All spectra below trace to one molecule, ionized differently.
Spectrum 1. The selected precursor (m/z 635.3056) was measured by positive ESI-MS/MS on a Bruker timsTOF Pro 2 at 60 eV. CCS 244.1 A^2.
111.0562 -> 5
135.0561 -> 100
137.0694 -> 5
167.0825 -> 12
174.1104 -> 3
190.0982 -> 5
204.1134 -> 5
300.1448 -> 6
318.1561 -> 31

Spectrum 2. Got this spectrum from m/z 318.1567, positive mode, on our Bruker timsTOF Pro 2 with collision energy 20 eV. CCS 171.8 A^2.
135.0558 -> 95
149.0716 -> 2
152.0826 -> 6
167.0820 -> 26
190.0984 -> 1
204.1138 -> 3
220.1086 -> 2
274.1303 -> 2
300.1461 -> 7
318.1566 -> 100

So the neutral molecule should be 317.1492 from 635.3056 as [2M+H]+; 317.1494 from 318.1567 as [M+H]+.
FORMULA	C15H19N5O3
FRAGMENTS	from the [M+H]+ precursor, 300.1461 C15H18N5O2+, 167.0820 C8H11N2O2+, 152.0826 C7H10N3O+, 135.0558 C7H7N2O+
SMILES	Cn1cc(OC2COCC2NC(=O)c2cc3n(n2)CCC3)cn1
